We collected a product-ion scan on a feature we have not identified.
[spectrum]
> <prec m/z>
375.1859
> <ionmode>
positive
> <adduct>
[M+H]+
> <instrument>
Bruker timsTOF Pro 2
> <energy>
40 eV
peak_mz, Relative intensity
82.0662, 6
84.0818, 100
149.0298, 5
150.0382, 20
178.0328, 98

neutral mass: 374.1776
precursor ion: C19H27N4O2S+
fragments: 178.0328 C9H8NOS+, 150.0382 C8H8NS+, 149.0298 C8H7NS+, 84.0818 C5H10N+, 82.0662 C5H8N+
formula: C19H26N4O2S
rdbe: 9
groups: amide; tertiary amine; benzene ring; piperazine; pyrrolidine; thiazole
name: 3-methyl-6-{[4-(1-methylpyrrolidine-2-carbonyl)piperazin-1-yl]methyl}-2,3-dihydro-1,3-benzothiazol-2-one
smiles: C(=O)(C1CCCN1C)N1CCN(Cc2ccc3c(c2)sc(=O)n3C)CC1
